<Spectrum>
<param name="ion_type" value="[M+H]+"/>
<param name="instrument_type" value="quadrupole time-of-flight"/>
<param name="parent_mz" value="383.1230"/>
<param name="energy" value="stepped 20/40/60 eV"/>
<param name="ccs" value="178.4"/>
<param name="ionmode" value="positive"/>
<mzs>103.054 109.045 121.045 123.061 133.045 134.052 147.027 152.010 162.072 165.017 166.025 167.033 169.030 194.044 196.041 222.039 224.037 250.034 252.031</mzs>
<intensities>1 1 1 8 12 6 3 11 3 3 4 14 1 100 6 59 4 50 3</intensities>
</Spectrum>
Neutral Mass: 382.1151
Precursor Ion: C21H20FN2O2S+
Fragments: 250.034 C12H9FNO2S+; 222.039 C11H9FNOS+; 194.044 C10H9FNS+
Formula: C21H19FN2O2S
Groups: amide; benzene ring; thiazole; aryl fluoride
Smiles: N1(C(=O)Cn2c(-c3ccc(F)cc3)c(C)sc2=O)CCCc2ccccc21
